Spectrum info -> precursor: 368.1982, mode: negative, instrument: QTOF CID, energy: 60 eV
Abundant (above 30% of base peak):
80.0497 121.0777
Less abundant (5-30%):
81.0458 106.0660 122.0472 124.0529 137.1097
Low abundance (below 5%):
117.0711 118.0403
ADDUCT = [M-H]-
PRECURSOR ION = C21H26N3O3-
FORMULA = C21H27N3O3
RDBE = 10
SMILES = CC(C)(C)n1nc(C(=O)N2CCC(C(=O)O)(c3ccccc3)CC2)cc1C
